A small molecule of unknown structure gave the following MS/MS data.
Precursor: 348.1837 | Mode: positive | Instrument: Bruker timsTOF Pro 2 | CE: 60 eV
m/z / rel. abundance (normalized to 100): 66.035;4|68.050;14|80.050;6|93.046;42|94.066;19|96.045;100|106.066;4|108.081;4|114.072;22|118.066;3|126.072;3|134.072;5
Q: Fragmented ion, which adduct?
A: [M+H]+
Q: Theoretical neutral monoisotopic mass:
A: 347.1758
Q: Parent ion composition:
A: C17H23FN5O2+
Q: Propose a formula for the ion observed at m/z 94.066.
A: C6H8N+
Q: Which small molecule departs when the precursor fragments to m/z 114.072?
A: C11H14N4O2
Q: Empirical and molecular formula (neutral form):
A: C17H22FN5O2
Q: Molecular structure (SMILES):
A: Cc1cnc(C(=O)N(C)CC2CC(F)CN2Cc2cc(C)no2)cn1
